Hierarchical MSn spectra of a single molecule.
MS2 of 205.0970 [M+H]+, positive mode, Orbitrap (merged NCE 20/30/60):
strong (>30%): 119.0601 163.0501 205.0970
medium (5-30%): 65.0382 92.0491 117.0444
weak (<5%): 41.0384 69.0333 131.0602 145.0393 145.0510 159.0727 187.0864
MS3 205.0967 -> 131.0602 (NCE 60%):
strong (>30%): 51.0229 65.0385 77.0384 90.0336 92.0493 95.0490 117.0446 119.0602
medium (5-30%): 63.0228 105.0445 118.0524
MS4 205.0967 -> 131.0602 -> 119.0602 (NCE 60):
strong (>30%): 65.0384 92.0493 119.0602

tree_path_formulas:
C11H13N2O2+ -(C3H6O2)-> C8H7N2+ -(C)-> C7H7N2+
{"formula": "C11H12N2O2", "smiles": "CC(C)n1cnc2cc(C(=O)O)ccc21"}
